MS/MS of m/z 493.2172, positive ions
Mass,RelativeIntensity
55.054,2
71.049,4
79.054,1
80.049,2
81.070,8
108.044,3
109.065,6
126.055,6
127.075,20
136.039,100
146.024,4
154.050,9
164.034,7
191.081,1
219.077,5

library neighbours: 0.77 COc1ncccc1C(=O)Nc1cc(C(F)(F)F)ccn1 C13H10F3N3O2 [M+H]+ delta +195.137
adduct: [M+H]+
formula: C24H32N2O9
precursor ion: C24H33N2O9+
fragments: 219.077 C11H11N2O3+, 164.034 C8H6NO3+, 154.050 C7H8NO3+, 136.039 C7H6NO2+, 127.075 C7H11O2+, 126.055 C6H8NO2+, 109.065 C7H9O+, 81.070 C6H9+
smiles: CC=C(NC(=O)c1cccc(NC=O)c1O)C(=O)OC(C)C(OC(=O)C(C)CC)C(CC)C(=O)O
name: 2-ethyl-4-[(z)-2-[(3-formamido-2-hydroxybenzoyl)amino]but-2-enoyl]oxy-3-(2-methylbutanoyloxy)pentanoic acid
instrument: Orbitrap ID-X
collision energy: NCE 60%
